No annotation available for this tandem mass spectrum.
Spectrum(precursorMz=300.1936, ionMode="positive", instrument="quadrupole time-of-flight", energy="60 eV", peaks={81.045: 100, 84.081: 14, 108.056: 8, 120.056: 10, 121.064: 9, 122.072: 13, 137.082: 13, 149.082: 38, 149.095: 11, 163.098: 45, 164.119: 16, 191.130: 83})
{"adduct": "[M+H]+", "formula": "C15H21N7", "smiles": "CNc1cc(N2CCCC2CNc2ccnc(C)n2)ncn1"}
